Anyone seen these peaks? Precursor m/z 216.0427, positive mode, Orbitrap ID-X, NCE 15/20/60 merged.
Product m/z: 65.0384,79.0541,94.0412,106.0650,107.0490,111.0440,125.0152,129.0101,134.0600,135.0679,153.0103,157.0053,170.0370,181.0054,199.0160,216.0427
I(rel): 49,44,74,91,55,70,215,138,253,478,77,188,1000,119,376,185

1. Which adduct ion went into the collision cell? [M+H]+
2. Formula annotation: C9H10ClNO3
3. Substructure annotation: carboxylic acid, phenol, primary amine, benzene ring, aryl chloride
4. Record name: 3-Chloro-L-tyrosine
5. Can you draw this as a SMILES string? NC(Cc1ccc(O)c(Cl)c1)C(=O)O
